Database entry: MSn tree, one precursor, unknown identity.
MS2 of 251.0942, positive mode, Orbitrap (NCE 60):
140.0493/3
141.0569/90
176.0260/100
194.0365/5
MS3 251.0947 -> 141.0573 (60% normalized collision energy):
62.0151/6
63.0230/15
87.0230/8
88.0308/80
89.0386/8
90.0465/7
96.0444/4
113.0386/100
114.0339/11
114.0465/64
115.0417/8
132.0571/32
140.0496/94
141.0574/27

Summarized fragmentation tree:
C13H16ClN2O+ -(C3H9ClNO)-> C10H7N+
By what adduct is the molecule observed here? [M+H]+. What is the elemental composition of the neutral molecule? C13H15ClN2O. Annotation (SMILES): CC(O)CNCc1ccc(Cl)c2cccnc12.
